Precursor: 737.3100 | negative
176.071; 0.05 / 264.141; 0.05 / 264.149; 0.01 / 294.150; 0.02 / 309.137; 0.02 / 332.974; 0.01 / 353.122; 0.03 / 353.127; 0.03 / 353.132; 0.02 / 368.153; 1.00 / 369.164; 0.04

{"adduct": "[2M-H]-", "formula": "C21H23NO5", "fragments": "368.153 C21H22NO5-; 264.141 C18H18NO-; 176.071 C10H10NO2-", "groups": "carboxylic acid; amide; methoxy; benzene ring", "smiles": "COc1cc2c(cc1OC)CN(C(=O)CCc1ccc(C(=O)O)cc1)CC2", "name": "4-[3-(6,7-dimethoxy-1,2,3,4-tetrahydroisoquinolin-2-yl)-3-oxopropyl]benzoic acid", "instrument": "Bruker timsTOF Pro 2", "collision_energy": "stepped 20/40/60 eV", "ccs": "264.6"}
